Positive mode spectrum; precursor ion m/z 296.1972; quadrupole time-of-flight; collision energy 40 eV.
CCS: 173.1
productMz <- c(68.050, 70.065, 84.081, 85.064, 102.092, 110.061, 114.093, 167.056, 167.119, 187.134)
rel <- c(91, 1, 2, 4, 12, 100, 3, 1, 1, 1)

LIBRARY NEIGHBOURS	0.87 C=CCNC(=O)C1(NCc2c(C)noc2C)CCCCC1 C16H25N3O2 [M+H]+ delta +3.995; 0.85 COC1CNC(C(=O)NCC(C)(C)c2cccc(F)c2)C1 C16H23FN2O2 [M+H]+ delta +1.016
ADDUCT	[M+H]+
CANDIDATE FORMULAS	C15H25N3O3 (+1.1 ppm), C8H22FN9O2 (+6.3 ppm), C13H24F3N3O (+9.4 ppm); 13 CHNOPSFCl formulas within 10 ppm
FORMULA	C15H25N3O3
SMILES	Cc1noc(C)c1CN(C)C(C)C(=O)NCC1CCCO1
